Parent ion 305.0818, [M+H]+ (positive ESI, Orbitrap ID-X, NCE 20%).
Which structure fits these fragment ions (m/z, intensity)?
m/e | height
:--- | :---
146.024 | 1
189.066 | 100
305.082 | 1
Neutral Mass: 304.0742
Precursor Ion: C12H13N6O2S+
Fragments: 189.066 C10H9N2O2+
Formula: C12H12N6O2S
Rdbe: 10
Groups: thioether, benzene ring, pyrimidine
Smiles: Cn1nnnc1SCCn1c(=O)[nH]c2ccccc2c1=O
